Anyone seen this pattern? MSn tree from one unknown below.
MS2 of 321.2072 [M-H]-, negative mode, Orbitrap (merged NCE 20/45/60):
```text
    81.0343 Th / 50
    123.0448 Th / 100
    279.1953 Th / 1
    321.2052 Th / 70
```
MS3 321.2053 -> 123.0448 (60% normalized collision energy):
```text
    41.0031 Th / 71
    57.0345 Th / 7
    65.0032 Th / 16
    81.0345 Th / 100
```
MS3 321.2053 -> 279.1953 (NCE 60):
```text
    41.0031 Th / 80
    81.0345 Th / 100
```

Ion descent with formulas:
C19H29O4- -(C12H22O2)-> C7H7O2-
C19H29O4- -(C2H2O)-> C17H27O3-
formula: C19H30O4
class: Fatty alcohols
smiles: CC(O)CCCCCCCCCC(=O)Cc1cc(O)cc(O)c1
